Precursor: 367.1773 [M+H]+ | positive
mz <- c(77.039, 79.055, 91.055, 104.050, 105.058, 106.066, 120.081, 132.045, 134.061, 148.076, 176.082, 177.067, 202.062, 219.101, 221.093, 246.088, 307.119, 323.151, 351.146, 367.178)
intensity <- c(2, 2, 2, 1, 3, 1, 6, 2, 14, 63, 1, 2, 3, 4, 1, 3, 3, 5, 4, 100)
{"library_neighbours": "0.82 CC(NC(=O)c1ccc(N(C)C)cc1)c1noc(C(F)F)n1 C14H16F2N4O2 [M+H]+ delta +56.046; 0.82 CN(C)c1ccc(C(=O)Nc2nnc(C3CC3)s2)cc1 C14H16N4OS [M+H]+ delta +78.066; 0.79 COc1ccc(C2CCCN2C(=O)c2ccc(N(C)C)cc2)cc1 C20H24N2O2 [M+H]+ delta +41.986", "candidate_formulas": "C13H22N10OS (+0.4 ppm), C19H30Cl2F2 (+2.1 ppm), C20H22N4O3 (+2.3 ppm), C10H20F2N10O3 (+3.4 ppm), C20H30O2S2 (+3.6 ppm); 62 CHNOPSFCl formulas within 10 ppm", "formula": "C20H22N4O3", "fragments": "351.146 C19H19N4O3+, 323.151 C18H19N4O2+, 148.076 C9H10NO+, 134.061 C8H8NO+, 120.081 C8H10N+", "smiles": "CN(C)c1ccc(C(=O)Nc2ccc3oc(N4CCOCC4)nc3c2)cc1", "instrument": "Bruker timsTOF Pro 2", "collision_energy": "stepped 20/40/60 eV", "ccs": "201.1"}
